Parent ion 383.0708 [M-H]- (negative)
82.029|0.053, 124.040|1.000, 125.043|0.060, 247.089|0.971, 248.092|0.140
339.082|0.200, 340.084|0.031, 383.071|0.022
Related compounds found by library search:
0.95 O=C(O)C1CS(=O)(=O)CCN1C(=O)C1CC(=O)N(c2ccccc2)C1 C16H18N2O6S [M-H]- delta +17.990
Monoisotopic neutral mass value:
384.0791
Possible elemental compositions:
C13H14F5N4O2P (+1.6 ppm), C20H9FN6O2 (+2.5 ppm), C16H17FN2O6S (-2.8 ppm), C15H22ClFO6S (-7.5 ppm), C15H20Cl2F2N2O3 (-10.0 ppm); 194 CHNOPSFCl formulas within 10 ppm
Based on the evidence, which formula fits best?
C16H17FN2O6S
Major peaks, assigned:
339.082 C15H16FN2O4S-; 247.089 C13H12FN2O2-; 124.040 C6H6NO2-; 82.029 C4H4NO-
Candidate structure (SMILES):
O=C(O)C1CS(=O)(=O)CCN1C(=O)C1CC(=O)N(c2ccccc2F)C1
MS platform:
Bruker timsTOF Pro 2
Which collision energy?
20 eV
Collision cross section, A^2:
187.7
